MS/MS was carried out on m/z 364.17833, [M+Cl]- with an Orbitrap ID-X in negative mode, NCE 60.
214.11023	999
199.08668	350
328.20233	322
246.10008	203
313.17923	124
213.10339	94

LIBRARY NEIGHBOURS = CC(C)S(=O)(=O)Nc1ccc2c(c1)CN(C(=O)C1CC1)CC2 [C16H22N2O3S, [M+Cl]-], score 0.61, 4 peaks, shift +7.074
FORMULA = C19H27N3O2
NEUTRAL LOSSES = ClH (hydrogen chloride) to 328.20233
SMILES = Cc1[nH]c2ccc(N(C)C)cc2c(=O)c1CN1CC(C)OC(C)C1
NAME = 6-(dimethylamino)-3-[(2,6-dimethyl-4-morpholinyl)methyl]-2-methyl-4-quinolinol
